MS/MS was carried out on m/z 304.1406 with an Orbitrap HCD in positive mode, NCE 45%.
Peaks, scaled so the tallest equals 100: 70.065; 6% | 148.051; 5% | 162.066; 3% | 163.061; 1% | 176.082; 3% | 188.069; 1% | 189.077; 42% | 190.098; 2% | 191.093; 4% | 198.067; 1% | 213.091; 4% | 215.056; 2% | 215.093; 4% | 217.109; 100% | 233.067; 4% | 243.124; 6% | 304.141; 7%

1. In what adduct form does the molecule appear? [M+H]+
2. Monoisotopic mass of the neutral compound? 303.1331
3. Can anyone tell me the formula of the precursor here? C14H18N5O3+
4. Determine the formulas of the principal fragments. 243.124 C13H15N4O+, 233.067 C10H9N4O3+, 217.109 C11H13N4O+, 215.093 C11H11N4O+, 191.093 C9H11N4O+, 189.077 C9H9N4O+, 148.051 C7H6N3O+, 70.065 C4H8N+
5. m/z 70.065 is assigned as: C4H8N+
6. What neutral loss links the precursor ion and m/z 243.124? CH3NO2
7. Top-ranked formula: C14H17N5O3
8. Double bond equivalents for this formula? 9
9. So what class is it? Diazinanes / Piperazines
10. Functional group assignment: carboxylic acid, secondary amine, pyridine, piperazine, pyrimidine
11. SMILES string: C1CNCCN1c1ncc2c(=O)c(C(=O)O)cn(CC)c2n1
12. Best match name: pipemidic acid
